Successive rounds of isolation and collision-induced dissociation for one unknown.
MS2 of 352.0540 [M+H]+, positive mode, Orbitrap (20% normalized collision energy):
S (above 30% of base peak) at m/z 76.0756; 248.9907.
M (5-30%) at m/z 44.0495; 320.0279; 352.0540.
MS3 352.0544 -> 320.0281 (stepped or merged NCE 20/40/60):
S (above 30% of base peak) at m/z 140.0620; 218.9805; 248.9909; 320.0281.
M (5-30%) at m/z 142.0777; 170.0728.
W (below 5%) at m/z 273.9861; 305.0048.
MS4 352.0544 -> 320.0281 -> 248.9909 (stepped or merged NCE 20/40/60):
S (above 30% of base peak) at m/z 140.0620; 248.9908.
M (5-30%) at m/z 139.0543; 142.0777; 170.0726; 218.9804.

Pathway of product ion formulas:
C16H19BrNO3+ -(CH4O)-> C15H15BrNO2+ -(C3H5NO)-> C12H10BrO+
1. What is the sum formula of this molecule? C16H18BrNO3
2. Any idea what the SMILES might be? COCCNC(=O)Cc1c(OC)ccc2cc(Br)ccc12
3. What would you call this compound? 2-(6-bromo-2-methoxynaphthalen-1-yl)-N-(2-methoxyethyl)acetamide
